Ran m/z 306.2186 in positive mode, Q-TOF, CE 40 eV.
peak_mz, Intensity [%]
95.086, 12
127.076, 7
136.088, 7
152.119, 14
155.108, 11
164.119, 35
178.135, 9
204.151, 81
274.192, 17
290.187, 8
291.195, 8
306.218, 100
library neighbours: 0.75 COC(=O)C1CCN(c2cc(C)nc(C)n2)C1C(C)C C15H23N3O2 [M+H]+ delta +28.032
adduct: [M+H]+
neutral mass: 305.2103
formula: C17H27N3O2
precursor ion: C17H28N3O2+
fragments: 274.192 C16H24N3O+; 204.151 C12H18N3+; 164.119 C9H14N3+
groups: ester, methoxy, pyrrolidine, pyrimidine
smiles: C1(C(C)C)C(C(=O)OC)CCN1c1ccnc(C(C)(C)C)n1
